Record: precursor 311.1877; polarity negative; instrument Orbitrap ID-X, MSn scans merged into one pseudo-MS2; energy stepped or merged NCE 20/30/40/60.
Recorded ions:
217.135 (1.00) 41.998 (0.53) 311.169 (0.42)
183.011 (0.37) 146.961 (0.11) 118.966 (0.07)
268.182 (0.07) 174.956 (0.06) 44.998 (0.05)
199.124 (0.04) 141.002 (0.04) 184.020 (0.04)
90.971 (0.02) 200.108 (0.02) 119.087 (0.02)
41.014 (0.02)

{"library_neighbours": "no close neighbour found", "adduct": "[M-H]-", "neutral_mass": "312.1950", "candidate_formulas": "C18H24N4O (-0.1 ppm), C10H26ClFN8 (-1.0 ppm), C13H24F4N4 (+4.1 ppm); 11 CHNOPSFCl formulas within 5 ppm", "formula": "C18H24N4O", "smiles": "Cc1[nH]ncc1CNC(=O)NC1CCC(c2ccccc2)CC1"}
